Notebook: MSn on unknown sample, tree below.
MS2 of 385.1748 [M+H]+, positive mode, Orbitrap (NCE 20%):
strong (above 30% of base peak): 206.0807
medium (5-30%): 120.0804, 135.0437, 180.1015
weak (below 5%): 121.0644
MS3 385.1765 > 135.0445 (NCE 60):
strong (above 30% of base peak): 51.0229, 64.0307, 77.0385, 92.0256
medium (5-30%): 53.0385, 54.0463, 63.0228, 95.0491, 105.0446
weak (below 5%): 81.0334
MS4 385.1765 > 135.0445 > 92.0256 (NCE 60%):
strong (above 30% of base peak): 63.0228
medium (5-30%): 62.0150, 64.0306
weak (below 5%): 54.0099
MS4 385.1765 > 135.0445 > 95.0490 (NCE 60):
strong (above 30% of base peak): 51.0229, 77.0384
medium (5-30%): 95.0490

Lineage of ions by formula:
C21H25N2O5+ -(C13H18N2O3)-> C8H7O2+ -(C2H3O)-> C6H4O+
C21H25N2O5+ -(C13H18N2O3)-> C8H7O2+ -(C2O)-> C6H7O+
1. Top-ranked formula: C21H24N2O5
2. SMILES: C(CC(=O)NC(Cc1ccccc1)C(=O)OC)NC(=O)c1cccc(OC)c1
